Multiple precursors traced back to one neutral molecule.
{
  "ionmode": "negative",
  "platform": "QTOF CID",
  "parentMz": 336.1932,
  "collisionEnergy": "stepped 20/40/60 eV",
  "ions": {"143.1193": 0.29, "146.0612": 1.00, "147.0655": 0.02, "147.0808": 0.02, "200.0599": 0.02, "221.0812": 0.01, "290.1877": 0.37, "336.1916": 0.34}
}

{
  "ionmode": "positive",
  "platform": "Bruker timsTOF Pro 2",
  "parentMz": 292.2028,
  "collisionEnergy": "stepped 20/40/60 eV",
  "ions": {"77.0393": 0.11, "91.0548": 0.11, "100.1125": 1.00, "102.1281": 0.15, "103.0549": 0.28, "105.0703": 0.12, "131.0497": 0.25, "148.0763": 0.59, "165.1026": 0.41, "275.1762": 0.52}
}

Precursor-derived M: 291.1950 from 336.1932 as [M+HCOO]-; 291.1955 from 292.2028 as [M+H]+.
Write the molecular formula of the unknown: C16H25N3O2. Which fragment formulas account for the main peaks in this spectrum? from the [M+H]+ precursor, 275.1762 C16H23N2O2+, 165.1026 C9H13N2O+, 148.0763 C9H10NO+, 103.0549 C8H7+, 100.1125 C6H14N+. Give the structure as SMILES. C(CNC(=O)NCC(CC)CC)c1cccc(C(N)=O)c1.
